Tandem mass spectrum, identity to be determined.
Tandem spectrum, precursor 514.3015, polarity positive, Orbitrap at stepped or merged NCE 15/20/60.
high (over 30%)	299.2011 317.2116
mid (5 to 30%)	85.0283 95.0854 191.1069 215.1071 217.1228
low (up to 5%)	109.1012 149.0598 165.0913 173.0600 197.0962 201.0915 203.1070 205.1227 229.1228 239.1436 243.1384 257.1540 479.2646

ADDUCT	[M+NH4]+
FORMULA	C26H40O9
SMILES	Oc1c2c(cc(C(C)C)c1OC1OC(CO)C(O)C(O)C1O)CCC1C(O)(CCC(O)C1(C)C)C2
